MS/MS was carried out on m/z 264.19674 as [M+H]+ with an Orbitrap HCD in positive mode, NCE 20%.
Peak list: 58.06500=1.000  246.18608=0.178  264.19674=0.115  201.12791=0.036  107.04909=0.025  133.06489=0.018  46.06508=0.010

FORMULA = C16H25NO2
FRAGMENTS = 246.18608 C16H24NO+; 201.12791 C14H17O+; 58.06500 C3H8N+
DIAGNOSTIC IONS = 58.06500 = dimethyliminium
CLASS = Organooxygen compounds / Alcohols and polyols
SMILES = CN(C)CC(c1ccc(O)cc1)C1(O)CCCCC1
NAME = Desvenlafaxine
